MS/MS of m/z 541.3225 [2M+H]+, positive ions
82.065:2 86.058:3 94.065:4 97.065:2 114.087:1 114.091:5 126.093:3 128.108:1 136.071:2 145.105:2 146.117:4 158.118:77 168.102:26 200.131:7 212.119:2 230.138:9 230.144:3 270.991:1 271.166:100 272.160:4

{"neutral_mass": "270.1580", "formula": "C13H22N2O4", "fragments": "271.166 C13H23N2O4+, 168.102 C9H14NO2+, 158.118 C8H16NO2+, 114.091 C6H12NO+, 94.065 C6H8N+", "smiles": "C1C(C(=O)N2CC(OC)CC2COC)CN1C(C)=O", "instrument": "Bruker timsTOF Pro 2", "collision_energy": "20/40/60 eV combined", "ccs": "245.0"}
